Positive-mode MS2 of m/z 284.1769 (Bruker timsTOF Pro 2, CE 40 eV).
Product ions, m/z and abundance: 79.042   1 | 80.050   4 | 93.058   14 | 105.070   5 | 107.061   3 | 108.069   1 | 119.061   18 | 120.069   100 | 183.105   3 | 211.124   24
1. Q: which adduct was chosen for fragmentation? [M+H]+
2. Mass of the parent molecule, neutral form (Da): 283.1685
3. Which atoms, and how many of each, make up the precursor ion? C17H22N3O+
4. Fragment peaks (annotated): 211.124 C14H15N2+; 120.069 C7H8N2+; 119.061 C7H7N2+; 105.070 C8H9+; 93.058 C6H7N+
5. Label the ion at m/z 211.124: C14H15N2+
6. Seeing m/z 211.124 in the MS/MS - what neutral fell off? C3H7NO
7. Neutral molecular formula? C17H21N3O
8. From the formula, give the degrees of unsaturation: 9
9. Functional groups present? urea; benzene ring; pyridine
10. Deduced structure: c1(CCN(Cc2ccncc2)C(=O)NCC)ccccc1
11. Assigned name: 3-ethyl-1-(2-phenylethyl)-1-[(pyridin-4-yl)methyl]urea
